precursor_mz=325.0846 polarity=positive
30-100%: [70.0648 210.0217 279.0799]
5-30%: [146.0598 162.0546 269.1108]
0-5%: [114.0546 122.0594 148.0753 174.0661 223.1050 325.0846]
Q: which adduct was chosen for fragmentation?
[M+H]+
Assigned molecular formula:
C14H16N2O5S
Characteristic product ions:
70.0648 = pyrrolinium (proline/pyrrolidine immonium)
Putative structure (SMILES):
CN1C(=O)Cc2cc(S(=O)(=O)N3CCCC3C(=O)O)ccc21
Instrument:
Orbitrap ID-X
Collision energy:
NCE 20%
